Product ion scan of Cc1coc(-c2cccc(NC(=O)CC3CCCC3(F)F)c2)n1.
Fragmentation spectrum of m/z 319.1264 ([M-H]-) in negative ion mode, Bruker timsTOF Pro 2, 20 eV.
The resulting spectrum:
strong (>30%): 299.1211 279.1149
medium (5-30%): 319.1275 251.0833 173.0715
weak (<5%): 125.0402
